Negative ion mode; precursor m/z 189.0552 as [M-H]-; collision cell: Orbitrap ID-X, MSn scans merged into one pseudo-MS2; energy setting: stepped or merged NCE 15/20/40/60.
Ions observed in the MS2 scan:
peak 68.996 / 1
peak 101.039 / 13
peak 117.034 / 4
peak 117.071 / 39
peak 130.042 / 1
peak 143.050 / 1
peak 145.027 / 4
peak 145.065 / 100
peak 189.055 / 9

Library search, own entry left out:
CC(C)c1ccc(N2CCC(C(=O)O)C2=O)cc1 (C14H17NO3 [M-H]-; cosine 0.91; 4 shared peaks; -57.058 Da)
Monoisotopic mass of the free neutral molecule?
190.0630
Assigned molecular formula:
C11H10O3
Annotated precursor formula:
C11H9O3-
Please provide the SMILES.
CCc1c(C(=O)O)oc2ccccc12
